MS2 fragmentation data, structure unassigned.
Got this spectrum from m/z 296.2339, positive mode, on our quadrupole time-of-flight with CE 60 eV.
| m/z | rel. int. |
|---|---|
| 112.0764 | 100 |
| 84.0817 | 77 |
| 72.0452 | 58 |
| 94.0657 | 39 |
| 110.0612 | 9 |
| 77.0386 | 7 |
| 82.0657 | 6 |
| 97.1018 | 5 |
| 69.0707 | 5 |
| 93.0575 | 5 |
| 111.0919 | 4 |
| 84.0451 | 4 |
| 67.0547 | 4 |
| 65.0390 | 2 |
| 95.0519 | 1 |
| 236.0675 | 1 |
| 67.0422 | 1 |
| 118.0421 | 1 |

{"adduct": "[M+H]+", "formula": "C16H29N3O2", "name": "N4-cycloheptyl-N1,N1-dimethylpiperidine-1,4-dicarboxamide", "smiles": "CN(C)C(=O)N1CCC(C(=O)NC2CCCCCC2)CC1"}
